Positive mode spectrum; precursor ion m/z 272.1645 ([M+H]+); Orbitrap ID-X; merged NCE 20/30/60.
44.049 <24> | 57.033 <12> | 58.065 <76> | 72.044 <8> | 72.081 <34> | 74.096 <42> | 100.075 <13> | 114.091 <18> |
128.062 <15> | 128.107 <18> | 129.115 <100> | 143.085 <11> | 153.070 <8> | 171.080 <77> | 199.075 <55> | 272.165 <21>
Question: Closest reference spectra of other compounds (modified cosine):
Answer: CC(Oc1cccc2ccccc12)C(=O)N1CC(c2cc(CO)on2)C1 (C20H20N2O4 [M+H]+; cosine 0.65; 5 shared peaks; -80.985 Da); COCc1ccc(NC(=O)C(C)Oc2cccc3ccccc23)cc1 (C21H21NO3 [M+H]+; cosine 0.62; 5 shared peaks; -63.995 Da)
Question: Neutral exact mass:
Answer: 271.1572
Question: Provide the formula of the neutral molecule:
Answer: C17H21NO2
Question: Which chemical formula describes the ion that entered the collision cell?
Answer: C17H22NO2+
Question: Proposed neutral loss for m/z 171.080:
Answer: C5H11NO
Question: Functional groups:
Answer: amide; benzene ring
Question: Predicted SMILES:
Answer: c1cccc2cccc(OC(C)C(=O)N(CC)CC)c12
Question: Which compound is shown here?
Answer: Napropamide
